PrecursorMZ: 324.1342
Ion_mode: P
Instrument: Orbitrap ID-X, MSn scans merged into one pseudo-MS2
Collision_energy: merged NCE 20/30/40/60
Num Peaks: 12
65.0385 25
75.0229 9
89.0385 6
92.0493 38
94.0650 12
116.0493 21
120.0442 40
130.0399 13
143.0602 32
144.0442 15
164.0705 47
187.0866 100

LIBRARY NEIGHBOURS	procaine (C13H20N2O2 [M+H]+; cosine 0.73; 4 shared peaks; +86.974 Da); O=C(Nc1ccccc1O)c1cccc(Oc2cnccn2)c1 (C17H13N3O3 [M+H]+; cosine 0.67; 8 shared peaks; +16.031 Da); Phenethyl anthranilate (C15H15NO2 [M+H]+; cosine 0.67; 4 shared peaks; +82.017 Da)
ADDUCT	[M+H]+
FORMULA	C18H17N3O3
FRAGMENTS	187.0866 C11H11N2O+; 164.0705 C9H10NO2+; 144.0442 C9H6NO+; 143.0602 C9H7N2+; 120.0442 C7H6NO+; 116.0493 C8H6N+; 94.0650 C6H8N+; 92.0493 C6H6N+
SMILES	Cc1ccc(C(=O)OCCn2c(C)nc3ccccc3c2=O)cn1
